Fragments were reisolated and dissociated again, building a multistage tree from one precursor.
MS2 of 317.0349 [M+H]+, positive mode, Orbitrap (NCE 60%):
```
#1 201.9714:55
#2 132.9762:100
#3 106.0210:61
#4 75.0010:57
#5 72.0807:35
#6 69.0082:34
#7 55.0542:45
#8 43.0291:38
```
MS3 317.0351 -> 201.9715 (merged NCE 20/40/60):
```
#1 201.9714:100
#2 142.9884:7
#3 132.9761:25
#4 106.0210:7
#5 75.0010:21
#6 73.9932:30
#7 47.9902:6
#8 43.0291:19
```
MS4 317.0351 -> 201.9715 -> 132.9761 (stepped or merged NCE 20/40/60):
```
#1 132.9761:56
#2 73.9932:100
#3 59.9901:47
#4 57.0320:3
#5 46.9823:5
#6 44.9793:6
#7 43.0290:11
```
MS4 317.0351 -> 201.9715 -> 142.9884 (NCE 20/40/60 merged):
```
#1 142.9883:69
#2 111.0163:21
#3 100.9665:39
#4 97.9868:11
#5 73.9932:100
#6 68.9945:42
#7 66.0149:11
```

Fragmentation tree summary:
C8H12F3N4O2S2+ -(C5H9NO2)-> C3H3F3N3S2+ -(CF3)-> C2H3N3S2+
C8H12F3N4O2S2+ -(C5H9NO2)-> C3H3F3N3S2+ -(CHNS)-> C2H2F3N2S+
Q: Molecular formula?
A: C8H11F3N4O2S2
Q: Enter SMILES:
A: CC(CO)CNC(=O)Nc1nnc(SC(F)(F)F)s1
